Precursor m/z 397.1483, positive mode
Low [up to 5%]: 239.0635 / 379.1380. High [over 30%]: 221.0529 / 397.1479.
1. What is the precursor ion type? [M+H]+
2. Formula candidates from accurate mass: C13H25FN6O3S2 (-0.8 ppm), C19H23F2N2O3P (-1.0 ppm), C21H18F2N4O2 (+3.1 ppm), C16H29O7PS (+9.8 ppm); 151 CHNOPSFCl formulas within 10 ppm
3. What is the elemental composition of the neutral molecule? C21H18F2N4O2
4. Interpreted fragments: 221.0529 C11H7F2N2O+
5. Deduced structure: Cc1cc(C(=O)Nc2ccc3c(c2)C(=O)N(C)CC3)nn1-c1ccc(F)cc1F
6. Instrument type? Bruker timsTOF Pro 2
7. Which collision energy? 20 eV
8. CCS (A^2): 202.6
